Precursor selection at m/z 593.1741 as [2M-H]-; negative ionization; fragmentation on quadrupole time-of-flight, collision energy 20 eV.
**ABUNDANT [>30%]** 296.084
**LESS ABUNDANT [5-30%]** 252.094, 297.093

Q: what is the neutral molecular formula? C16H12FN3O2
What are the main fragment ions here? 296.084 C16H11FN3O2-, 252.094 C15H11FN3-
What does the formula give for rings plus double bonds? 12
Which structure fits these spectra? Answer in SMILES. Cn1nccc1C=Cc1cc(C(=O)O)c2ccc(F)cc2n1
